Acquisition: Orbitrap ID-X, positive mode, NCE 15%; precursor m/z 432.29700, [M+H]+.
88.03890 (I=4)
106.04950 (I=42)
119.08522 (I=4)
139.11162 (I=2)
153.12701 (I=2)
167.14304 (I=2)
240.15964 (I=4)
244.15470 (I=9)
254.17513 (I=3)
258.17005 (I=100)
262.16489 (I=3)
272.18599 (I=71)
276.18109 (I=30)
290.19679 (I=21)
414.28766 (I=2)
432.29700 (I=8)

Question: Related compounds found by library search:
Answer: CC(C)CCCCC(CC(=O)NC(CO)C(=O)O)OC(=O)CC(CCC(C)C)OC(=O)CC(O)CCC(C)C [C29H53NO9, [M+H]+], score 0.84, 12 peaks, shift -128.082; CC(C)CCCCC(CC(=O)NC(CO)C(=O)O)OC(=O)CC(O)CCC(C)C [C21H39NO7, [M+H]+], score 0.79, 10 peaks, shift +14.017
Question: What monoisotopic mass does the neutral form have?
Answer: 431.2883
Question: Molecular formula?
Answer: C22H41NO7
Question: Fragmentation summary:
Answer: 290.19679 C14H28NO5+; 276.18109 C13H26NO5+; 272.18599 C14H26NO4+; 258.17005 C13H24NO4+; 106.04950 C3H8NO3+
Question: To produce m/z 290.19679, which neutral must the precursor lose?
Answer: C8H14O2
Question: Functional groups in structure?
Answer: carboxylic acid; ester; amide; alcohol
Question: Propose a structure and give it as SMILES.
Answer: CCC(C)CCC(O)CC(=O)OC(CCCCC(C)C)CC(=O)NC(CO)C(=O)O
